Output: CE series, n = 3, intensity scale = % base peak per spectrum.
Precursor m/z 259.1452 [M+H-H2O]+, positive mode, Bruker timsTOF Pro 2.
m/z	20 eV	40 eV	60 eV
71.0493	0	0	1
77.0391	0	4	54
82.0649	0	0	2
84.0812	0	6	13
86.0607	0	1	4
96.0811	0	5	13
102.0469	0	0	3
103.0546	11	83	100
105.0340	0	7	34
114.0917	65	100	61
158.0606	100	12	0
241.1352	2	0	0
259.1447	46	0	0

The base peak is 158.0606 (C10H8NO+) when the collision energy is low and 103.0546 (C8H7+) when it is high.
Fragments	158.0606 C10H8NO+; 114.0917 C6H12NO+; 105.0340 C7H5O+; 103.0546 C8H7+; 96.0811 C6H10N+; 84.0812 C5H10N+; 77.0391 C6H5+
Formula	C15H20N2O3
Smiles	Cc1ccccc1OC(C)CNC(=O)C1CCC(=O)N1
